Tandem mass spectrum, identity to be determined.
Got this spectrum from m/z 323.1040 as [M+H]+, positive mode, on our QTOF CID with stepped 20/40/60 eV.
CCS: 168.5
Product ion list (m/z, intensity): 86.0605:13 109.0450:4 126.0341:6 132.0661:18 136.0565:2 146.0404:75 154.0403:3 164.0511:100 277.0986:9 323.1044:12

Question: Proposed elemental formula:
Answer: C15H15FN2O5
Question: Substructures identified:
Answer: carboxylic acid, amide, lactam, benzene ring, morpholine, aryl fluoride
Question: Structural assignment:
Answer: O=C1CC(C(=O)N2CCOC(C(=O)O)C2)c2ccc(F)cc2N1
